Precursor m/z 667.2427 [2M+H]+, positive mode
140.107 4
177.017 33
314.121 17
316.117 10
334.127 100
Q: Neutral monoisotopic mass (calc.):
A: 333.1188
Q: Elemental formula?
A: C15H18F3NO4
Q: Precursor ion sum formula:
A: C30H37F6N2O8+
Q: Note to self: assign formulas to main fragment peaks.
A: 140.107 C8H14NO+
Q: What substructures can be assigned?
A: carboxylic acid, amide, furan, trifluoromethyl
Q: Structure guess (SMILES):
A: Cc1occ(C(F)(F)F)c1C(=O)N1CCCC(CC(=O)O)CC1
Q: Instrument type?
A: Bruker timsTOF Pro 2
Q: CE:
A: 20/40/60 eV combined
Q: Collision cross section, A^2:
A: 225.5
